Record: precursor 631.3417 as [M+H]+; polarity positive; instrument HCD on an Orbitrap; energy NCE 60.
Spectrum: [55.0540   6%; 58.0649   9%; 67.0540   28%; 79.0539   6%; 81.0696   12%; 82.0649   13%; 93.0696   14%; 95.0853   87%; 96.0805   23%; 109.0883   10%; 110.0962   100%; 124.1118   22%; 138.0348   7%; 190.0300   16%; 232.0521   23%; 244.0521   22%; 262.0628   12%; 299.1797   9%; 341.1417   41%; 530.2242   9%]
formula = C32H47FN6O4S
class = Ethers
groups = amide; tertiary amine; aniline nitrogen; sulfonamide; benzene ring; piperidine; pyrimidine
smiles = c1(F)ccc(Oc2cncnc2N2CC3(CCN(CC4CCC(NS(C)(=O)=O)CC4)CC3)C2)c(C(=O)N(C(C)C)C(C)C)c1
